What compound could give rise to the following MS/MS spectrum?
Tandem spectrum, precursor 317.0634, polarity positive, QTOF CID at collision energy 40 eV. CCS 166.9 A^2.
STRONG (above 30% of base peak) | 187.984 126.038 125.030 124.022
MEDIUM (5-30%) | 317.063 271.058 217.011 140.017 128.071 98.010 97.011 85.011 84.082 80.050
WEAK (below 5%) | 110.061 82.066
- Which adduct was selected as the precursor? [M+H]+
- Calc. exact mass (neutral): 316.0551
- Precursor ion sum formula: C12H17N2O4S2+
- Which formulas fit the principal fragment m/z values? 126.038 C6H8NS+, 125.030 C6H7NS+, 124.022 C6H6NS+
- Assignment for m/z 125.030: C6H7NS+
- Single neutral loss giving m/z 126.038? C6H9NO4S
- Are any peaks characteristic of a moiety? 84.082 = tetrahydropyridinium (piperidine type)
- Top-ranked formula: C12H16N2O4S2
- What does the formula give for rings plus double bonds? 6
- Functional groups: carboxylic acid, sulfonamide, piperidine, thiazole
- Proposed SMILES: O=C(O)C1CCCN(S(=O)(=O)c2cnc(C3CC3)s2)C1
- Record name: 1-[(2-cyclopropyl-1,3-thiazol-5-yl)sulfonyl]piperidine-3-carboxylic acid
